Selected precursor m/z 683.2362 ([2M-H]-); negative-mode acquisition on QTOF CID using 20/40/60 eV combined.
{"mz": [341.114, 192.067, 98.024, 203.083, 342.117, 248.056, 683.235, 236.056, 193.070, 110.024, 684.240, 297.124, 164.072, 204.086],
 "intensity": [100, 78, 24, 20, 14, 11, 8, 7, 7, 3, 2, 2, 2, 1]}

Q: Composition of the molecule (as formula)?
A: C18H18N2O5
Q: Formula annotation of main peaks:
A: 341.114 C18H17N2O5-, 248.056 C12H10NO5-, 203.083 C11H11N2O2-, 192.067 C10H10NO3-, 98.024 C4H4NO2-
Q: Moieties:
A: carboxylic acid, amide, lactam, benzene ring, furan
Q: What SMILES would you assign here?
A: O=C1CC(C(=O)NCc2cc(C)c(C(=O)O)o2)CN1c1ccccc1
